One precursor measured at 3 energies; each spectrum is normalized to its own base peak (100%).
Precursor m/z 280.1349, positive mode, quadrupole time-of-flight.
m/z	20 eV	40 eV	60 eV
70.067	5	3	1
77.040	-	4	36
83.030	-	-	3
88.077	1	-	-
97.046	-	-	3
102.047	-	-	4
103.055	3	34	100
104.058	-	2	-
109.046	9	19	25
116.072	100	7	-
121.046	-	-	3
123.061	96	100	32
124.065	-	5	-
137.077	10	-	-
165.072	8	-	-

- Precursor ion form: [M+H]+
- Assigned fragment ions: 123.061 C8H8F+, 116.072 C5H10NO2+, 109.046 C7H6F+
- Formula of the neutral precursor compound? C15H18FNO3
- Annotation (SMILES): CC(CC(=O)N(CC(=O)O)C1CC1)c1ccccc1F
